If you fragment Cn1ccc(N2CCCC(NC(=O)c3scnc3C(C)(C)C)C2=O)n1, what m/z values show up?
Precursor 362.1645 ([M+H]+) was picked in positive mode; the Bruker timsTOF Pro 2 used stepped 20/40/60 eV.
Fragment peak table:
++ [5–30 %]: 96.0812	113.0424	150.0377	150.1032	344.1538
+++ [> 30 %]: 140.0534	168.0483	362.1652
